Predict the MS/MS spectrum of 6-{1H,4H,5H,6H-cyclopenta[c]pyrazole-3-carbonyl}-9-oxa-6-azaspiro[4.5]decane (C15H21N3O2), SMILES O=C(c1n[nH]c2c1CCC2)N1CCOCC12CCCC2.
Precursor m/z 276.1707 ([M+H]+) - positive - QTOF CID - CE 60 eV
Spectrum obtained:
77.039[0.21] C6H5+;
79.054[0.03] C6H7+;
80.050[0.04] C5H6N+;
81.070[0.02] C6H9+;
106.040[0.25] C5H4N3+;
107.061[0.03] C6H7N2+;
134.072[0.71] C7H8N3+;
135.056[1.00] C7H7N2O+
